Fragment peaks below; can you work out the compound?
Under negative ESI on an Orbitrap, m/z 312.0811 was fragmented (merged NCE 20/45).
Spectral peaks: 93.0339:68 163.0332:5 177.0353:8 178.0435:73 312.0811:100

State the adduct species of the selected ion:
[M-H]-
MolecularFormula:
C16H15N3O2S
Structural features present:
amide, benzene ring, pyridine, thiazole
Tentative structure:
Cc1cc(C)c2sc(NC(=O)COc3ccccc3)nc2n1
